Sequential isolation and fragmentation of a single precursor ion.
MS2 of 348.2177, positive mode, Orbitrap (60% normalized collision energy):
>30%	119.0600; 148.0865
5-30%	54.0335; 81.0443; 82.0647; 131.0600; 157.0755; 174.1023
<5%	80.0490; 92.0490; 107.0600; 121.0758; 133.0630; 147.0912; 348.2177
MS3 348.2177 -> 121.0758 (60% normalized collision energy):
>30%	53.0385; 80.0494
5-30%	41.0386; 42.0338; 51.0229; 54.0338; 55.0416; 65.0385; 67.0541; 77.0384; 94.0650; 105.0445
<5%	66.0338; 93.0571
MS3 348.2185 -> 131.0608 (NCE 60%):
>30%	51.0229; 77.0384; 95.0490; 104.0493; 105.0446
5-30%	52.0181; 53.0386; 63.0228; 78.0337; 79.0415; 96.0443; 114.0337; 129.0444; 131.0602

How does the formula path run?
C21H26N5+ -(C14H17N3)-> C7H9N2+
C21H26N5+ -(C13H19N3)-> C8H7N2+
{"adduct": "[M+H]+", "formula": "C21H25N5", "smiles": "n1(C2CN(c3ccnc(C4CC4)n3)C2)c(C(C)(C)C)nc2ccccc21"}
